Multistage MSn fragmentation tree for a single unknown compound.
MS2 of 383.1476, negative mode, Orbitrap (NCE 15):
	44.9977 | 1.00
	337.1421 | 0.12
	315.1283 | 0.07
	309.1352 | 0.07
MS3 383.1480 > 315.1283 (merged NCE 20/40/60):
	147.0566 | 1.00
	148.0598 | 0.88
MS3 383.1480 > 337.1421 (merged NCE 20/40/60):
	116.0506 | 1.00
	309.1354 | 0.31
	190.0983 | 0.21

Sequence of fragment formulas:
C18H19N6O4- -(CH2O2)-> C17H17N6O2-
adduct	[M+HCOO]-
formula	C17H18N6O2
smiles	O=C(Nc1cnn(CC2CCCO2)c1)c1cn(-c2ccccc2)nn1
